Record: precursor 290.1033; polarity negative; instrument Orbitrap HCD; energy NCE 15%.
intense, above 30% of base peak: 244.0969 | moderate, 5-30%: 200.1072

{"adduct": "[M+HCOO]-", "neutral_mass": "245.1052", "formula": "C14H15NO3", "neutral_losses": "CH2O2 (formic acid from the adduct) to 244.0969", "smiles": "Cc1ccc(NC(=O)C2CC=CC2)cc1C(=O)O"}
